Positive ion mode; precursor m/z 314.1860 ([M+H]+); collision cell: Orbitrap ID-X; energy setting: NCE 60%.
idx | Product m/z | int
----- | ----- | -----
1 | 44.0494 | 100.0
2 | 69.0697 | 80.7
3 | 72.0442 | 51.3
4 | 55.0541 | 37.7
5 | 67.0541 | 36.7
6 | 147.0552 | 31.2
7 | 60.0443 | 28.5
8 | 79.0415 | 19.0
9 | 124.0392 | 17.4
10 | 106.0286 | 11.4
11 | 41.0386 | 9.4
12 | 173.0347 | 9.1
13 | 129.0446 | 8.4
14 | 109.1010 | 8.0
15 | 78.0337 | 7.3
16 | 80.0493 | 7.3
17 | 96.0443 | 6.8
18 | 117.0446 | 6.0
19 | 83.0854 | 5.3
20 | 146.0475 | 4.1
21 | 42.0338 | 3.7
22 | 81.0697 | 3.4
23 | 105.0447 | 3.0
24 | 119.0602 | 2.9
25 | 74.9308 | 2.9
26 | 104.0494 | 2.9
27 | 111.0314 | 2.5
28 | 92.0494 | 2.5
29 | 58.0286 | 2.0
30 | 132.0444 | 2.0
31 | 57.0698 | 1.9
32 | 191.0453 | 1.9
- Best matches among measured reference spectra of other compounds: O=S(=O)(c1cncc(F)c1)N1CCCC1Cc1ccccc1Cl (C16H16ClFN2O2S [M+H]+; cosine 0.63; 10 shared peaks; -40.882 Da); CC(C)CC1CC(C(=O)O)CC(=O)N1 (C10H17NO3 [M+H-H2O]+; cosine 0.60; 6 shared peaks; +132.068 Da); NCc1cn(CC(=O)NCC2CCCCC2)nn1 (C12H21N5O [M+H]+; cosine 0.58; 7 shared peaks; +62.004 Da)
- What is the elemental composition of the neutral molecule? C18H23N3O2
- What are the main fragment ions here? 147.0552 C8H7N2O+; 79.0415 C5H5N+; 72.0442 C3H6NO+; 69.0697 C5H9+; 67.0541 C5H7+; 60.0443 C2H6NO+; 55.0541 C4H7+; 44.0494 C2H6N+
- Assigned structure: CN(CCC1CCCCC1)C(=O)c1cc(-c2cccnc2)on1
